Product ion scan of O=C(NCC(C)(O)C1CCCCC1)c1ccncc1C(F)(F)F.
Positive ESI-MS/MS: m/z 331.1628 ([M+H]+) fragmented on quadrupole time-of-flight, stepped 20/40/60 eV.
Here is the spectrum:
128.031:0.04
138.128:0.02
144.026:0.05
147.030:0.30
148.038:0.40
173.033:0.02
175.025:0.03
176.069:0.02
191.044:0.05
203.044:0.22
203.080:0.02
313.154:0.23
331.164:1.00
CCS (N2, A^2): 182.5
